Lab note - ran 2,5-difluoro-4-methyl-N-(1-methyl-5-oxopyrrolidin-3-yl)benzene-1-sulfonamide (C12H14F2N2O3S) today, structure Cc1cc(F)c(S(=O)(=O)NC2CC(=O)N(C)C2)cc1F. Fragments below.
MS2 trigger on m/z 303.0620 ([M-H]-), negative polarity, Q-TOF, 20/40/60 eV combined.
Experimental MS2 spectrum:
77.965;188 "NO2S-"
107.029;113 "C7H4F-"
111.056;62 "C5H7N2O-"
127.036;98 "C7H5F2-"
142.047;134
186.002;96
206.009;531 "C7H6F2NO2S-"
303.062;1000 "C12H13F2N2O3S-"
